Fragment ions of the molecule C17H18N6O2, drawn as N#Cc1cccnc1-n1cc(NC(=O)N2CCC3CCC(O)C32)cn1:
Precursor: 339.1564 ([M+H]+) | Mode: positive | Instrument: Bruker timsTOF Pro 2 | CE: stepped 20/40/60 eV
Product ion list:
peaks = {91.0544: (16, "C7H7+"), 93.0700: (18, "C7H9+"), 110.0968: (63, "C7H12N+"), 154.0870: (27, "C8H12NO2+"), 185.0463: (20, "C9H5N4O+"), 212.0573: (52, "C10H6N5O+"), 321.1462: (46, "C17H17N6O+"), 339.1568: (100, "C17H19N6O2+")}
Collision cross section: 182.3
